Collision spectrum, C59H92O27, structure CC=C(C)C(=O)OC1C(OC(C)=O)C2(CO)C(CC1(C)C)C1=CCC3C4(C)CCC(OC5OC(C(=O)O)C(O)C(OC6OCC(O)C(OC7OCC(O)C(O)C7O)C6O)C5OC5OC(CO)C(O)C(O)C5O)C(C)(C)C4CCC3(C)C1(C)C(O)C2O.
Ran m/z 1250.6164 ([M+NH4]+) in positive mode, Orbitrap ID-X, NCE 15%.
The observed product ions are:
553.3895|1000  435.3266|641  453.3382|612  321.0825|603  295.1029|582  535.3807|432
